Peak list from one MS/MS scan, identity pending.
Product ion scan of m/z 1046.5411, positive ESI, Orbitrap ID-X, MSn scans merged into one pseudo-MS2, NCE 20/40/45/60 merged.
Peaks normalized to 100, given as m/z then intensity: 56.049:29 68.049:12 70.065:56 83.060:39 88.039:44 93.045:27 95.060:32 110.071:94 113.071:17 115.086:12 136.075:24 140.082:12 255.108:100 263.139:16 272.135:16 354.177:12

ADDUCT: [M+H]+
FRAGMENTS: 255.108 C10H15N4O4+; 110.071 C5H8N3+; 88.039 C3H6NO2+; 83.060 C4H7N2+; 70.065 C4H8N+
DIAGNOSTIC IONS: 136.075 = tyrosine immonium, 110.071 = histidine immonium, 70.065 = pyrrolinium (proline/pyrrolidine immonium)
FORMULA: C50H71N13O12
NAME: Angiotensin ii
SMILES: CCC(C)C(NC(=O)C(Cc1ccc(O)cc1)NC(=O)C(NC(=O)C(CCCN=C(N)N)NC(=O)C(N)CC(=O)O)C(C)C)C(=O)NC(Cc1cnc[nH]1)C(=O)N1CCCC1C(=O)NC(Cc1ccccc1)C(=O)O
